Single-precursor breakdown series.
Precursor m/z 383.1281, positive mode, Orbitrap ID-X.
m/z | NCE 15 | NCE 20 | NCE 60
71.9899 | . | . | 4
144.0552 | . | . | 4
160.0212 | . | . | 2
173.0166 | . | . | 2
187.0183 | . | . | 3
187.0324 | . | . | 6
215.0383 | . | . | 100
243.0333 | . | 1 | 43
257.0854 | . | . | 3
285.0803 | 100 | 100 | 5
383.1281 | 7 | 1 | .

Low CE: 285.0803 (C14H13N4OS+) most intense. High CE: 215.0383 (C10H7N4S+) most intense.
What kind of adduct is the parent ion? [M+H]+
Fragment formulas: 285.0803 C14H13N4OS+; 243.0333 C11H7N4OS+; 215.0383 C10H7N4S+
Formula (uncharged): C18H18N6O2S
Candidate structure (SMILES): Cc1cc(NC(=O)CSc2nnc3c4ccccc4n(C(C)C)c3n2)no1
